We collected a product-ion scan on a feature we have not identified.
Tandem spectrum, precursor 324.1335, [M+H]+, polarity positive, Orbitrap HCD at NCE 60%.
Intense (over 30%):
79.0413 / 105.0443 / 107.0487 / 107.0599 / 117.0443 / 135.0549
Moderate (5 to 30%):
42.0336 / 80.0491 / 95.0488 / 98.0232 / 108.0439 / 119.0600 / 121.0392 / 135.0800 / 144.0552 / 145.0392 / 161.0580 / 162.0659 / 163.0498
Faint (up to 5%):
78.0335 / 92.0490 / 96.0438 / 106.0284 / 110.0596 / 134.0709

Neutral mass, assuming [M+H]+: 324.1335 - 1.0073 = 323.1262 Da.
Candidates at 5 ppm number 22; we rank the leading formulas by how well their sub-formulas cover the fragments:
C12H18N7O2P +0.8 ppm, 100%
C18H17N3O3 -2.4 ppm, 100%
C11H14FN9O2 +2.4 ppm, 100%
C13H18ClN7O +0.3 ppm, 98%
Result: C18H17N3O3 (-2.4 ppm, RDBE 12). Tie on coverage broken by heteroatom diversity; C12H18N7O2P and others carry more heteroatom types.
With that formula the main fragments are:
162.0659 C8H8N3O+, loss of C10H10O2
145.0392 C8H5N2O+, loss of C10H13NO2
144.0552 C8H6N3+, loss of C10H12O3
135.0800 C9H11O+, loss of C9H7N3O2
117.0443 C7H5N2+, loss of C11H13NO3
107.0487 C7H7O+, loss of C11H11N3O2; hydroxybenzyl
80.0491 C5H6N+, loss of C13H12N2O3
79.0413 C5H5N+, loss of C13H13N2O3
42.0336 C2H4N+, loss of C16H14N2O3
Structural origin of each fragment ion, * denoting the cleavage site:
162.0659 *Nc1cc(-c2cccnc2)no1
145.0392 *c1cc(-c2cccnc2)no1
135.0800 *Cc1ccc(OCC)cc1
80.0491 *c1cccnc1
Annotated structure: 2-(4-ETHOXYPHENYL)-N-[3-(PYRIDIN-3-YL)-1,2-OXAZOL-5-YL]ACETAMIDE (C18H17N3O3), CCOc1ccc(CC(=O)Nc2cc(-c3cccnc3)no2)cc1
